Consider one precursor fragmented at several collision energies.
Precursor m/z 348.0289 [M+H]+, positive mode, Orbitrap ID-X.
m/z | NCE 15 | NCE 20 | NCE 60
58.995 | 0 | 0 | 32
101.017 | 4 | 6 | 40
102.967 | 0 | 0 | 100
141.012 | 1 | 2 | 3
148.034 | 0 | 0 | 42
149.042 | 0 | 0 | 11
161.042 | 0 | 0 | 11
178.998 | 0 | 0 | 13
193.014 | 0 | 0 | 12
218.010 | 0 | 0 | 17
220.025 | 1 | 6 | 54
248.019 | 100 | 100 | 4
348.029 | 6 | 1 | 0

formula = C15H13N3OS3
name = 2-{[4-(4-methylphenyl)-1,3-thiazol-2-yl]sulfanyl}-N-(1,3-thiazol-2-yl)acetamide
smiles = Cc1ccc(-c2csc(SCC(=O)Nc3nccs3)n2)cc1
